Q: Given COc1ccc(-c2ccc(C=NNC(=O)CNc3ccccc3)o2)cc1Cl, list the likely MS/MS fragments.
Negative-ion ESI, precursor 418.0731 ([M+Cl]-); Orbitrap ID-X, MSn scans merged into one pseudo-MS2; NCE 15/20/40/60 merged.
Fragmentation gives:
131.062, 216 [C8H7N2-]
149.072, 194 [C8H9N2O-]
153.983, 135
162.995, 289 [C9H4ClO-]
218.001, 193 [C11H5ClNO2-]
234.020, 741
249.044, 177 [C12H10ClN2O2-]
382.096, 999 [C20H17ClN3O3-]
